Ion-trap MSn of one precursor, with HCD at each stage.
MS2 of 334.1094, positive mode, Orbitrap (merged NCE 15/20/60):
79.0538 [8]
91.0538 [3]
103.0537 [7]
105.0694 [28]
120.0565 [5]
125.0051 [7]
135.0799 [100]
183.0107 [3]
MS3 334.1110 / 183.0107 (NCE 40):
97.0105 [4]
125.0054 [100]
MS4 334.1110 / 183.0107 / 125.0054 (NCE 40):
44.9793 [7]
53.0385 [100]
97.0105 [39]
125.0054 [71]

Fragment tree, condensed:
C17H20NO4S+, minus C9H13NO gives C8H7O3S+, minus C2H2O2 gives C6H5OS+
Question: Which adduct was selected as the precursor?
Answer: [M+H]+
Question: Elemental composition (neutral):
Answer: C17H19NO4S
Question: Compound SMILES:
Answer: COc1ccc(C(C)NC(=O)COC(=O)c2sccc2C)cc1
